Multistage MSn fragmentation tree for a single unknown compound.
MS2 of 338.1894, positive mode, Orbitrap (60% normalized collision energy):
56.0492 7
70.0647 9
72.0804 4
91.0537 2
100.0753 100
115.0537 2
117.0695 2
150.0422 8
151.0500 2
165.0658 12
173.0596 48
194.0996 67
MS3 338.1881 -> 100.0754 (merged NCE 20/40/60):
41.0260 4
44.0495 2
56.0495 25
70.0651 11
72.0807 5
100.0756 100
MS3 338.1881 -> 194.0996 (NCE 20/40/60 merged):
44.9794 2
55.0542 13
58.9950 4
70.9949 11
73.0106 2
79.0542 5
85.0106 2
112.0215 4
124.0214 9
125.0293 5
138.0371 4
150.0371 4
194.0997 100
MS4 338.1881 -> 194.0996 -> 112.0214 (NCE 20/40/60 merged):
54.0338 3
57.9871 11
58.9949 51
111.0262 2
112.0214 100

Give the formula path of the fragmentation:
C17H28N3O2S+ -(C12H18N2OS)-> C5H10NO+
C17H28N3O2S+ -(C6H12N2O2)-> C11H16NS+ -(C6H10)-> C5H6NS+
1. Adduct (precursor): [M+H]+
2. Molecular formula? C17H27N3O2S
3. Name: N-[2-(4-cyclohexyl-1,3-thiazol-2-yl)ethyl]-2-(morpholin-4-yl)acetamide
4. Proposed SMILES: O=C(CN1CCOCC1)NCCc1nc(C2CCCCC2)cs1
